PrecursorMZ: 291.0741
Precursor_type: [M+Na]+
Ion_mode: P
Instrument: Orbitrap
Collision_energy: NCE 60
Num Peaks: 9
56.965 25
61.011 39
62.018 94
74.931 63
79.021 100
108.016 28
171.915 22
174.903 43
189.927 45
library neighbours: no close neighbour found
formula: C15H12N2O3
